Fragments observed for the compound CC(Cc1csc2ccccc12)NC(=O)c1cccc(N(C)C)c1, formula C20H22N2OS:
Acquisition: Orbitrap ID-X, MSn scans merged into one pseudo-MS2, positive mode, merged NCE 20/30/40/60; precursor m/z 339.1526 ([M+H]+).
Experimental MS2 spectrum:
|m/z (Th)|RelativeIntensity|assignment|
|:---|:---|:---|
|42.0338|24|C2H4N+|
|77.0384|29|C6H5+|
|104.0493|22|C7H6N+|
|120.0807|100|C8H10N+|
|147.0261|21|C9H7S+|
|148.0755|90|C9H10NO+|
|175.0575|26|C11H11S+|
|339.1523|51|C20H23N2OS+|
